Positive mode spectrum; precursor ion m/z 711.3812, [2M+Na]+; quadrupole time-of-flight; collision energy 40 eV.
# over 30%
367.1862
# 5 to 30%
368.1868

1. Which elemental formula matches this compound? C17H24N6O2
2. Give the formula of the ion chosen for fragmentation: C34H48N12NaO4+
3. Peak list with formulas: 367.1862 C17H24N6NaO2+
